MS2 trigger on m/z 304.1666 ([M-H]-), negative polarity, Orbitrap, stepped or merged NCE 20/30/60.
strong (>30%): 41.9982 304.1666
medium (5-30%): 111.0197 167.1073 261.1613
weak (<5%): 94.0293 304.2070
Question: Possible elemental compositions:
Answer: C16H23N3O3 (-0.2 ppm), C9H23N9OS (-2.5 ppm), C11H24ClN7O (+2.6 ppm), C13H24FN3O4 (-4.0 ppm), C11H23F4N3O2 (+4.1 ppm); 8 CHNOPSFCl formulas within 5 ppm
Question: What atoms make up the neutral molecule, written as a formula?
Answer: C16H23N3O3
Question: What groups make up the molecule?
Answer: amide, pyrimidine
Question: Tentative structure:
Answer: O=C(NCCn1ccc(=O)[nH]c1=O)C1CC1C1CCCCC1
